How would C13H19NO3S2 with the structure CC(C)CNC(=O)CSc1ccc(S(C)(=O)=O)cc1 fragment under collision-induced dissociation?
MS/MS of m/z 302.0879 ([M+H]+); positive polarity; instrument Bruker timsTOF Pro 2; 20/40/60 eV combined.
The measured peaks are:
>30%: 302.089 [C13H20NO3S2+]	201.005 [C8H9O2S2+]	122.020 [C7H6S+]	121.011 [C7H5S+]
5-30%: 139.022 [C7H7OS+]	78.046 [C6H6+]	74.098 [C4H12N+]
<5%: 137.004	124.058
CCS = 235.2
